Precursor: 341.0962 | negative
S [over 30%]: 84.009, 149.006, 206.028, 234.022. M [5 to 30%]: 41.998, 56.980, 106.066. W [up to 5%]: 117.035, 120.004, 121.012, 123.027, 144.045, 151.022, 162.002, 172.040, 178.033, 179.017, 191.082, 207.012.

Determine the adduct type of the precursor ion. [M-H]-. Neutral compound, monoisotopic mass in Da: 342.1038. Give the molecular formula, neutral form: C18H18N2O3S. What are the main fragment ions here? 234.022 C11H8NO3S-; 206.028 C10H8NO2S-; 149.006 C8H5OS-; 121.012 C7H5S-; 106.066 C7H8N-; 84.009 C3H2NO2-; 41.998 CNO-. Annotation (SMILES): Cc1ccccc1NC(=O)NCC(O)c1ccc(-c2ccco2)s1. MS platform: Orbitrap ID-X, MSn scans merged into one pseudo-MS2. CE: stepped or merged NCE 15/20/40/60.
